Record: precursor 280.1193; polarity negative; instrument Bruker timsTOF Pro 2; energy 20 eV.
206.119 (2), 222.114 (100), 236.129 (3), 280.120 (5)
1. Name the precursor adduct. [M-H]-
2. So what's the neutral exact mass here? 281.1263
3. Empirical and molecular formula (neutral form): C14H19NO5
4. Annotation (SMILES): Cc1cc(OCC(=O)O)ccc1NC(=O)COC(C)C
